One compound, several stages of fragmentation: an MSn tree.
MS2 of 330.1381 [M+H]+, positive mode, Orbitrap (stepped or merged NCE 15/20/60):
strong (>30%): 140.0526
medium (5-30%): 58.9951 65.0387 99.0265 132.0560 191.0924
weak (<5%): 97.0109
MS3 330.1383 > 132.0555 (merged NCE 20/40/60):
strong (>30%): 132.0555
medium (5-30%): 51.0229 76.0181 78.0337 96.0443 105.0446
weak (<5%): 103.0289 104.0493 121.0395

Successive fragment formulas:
C16H20N5OS+ -(C9H14N2OS)-> C7H6N3+
1. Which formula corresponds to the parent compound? C16H19N5OS
2. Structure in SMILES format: Cc1nc(C)c(C(C)N(C)C(=O)Cn2ncc3cccnc32)s1
